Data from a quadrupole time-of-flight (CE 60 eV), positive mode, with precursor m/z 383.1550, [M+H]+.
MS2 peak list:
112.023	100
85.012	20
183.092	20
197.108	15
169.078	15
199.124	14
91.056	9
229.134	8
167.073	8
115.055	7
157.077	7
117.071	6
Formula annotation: C20H22N4O2S
Annotated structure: Cc1ccccc1-n1nccc1C1OCCC1C(=O)NCCc1cscn1
